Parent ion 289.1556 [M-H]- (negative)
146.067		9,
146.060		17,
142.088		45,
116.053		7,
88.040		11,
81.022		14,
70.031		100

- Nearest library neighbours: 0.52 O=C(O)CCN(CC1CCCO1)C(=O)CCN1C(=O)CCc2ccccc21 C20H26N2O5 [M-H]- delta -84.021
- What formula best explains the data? C16H22N2O3
- Which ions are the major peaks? 146.060 C9H8NO-; 142.088 C7H12NO2-; 116.053 C8H6N-; 88.040 C3H6NO2-; 81.022 C4H3NO-; 70.031 C3H4NO-
- Can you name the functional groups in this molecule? amide, benzene ring
- Deduced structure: O=C(N)C(Cc1ccccc1)NC(=O)C(C)OCC1CC1
- Instrument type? Bruker timsTOF Pro 2
- Which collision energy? 40 eV
- Collision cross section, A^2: 171.2
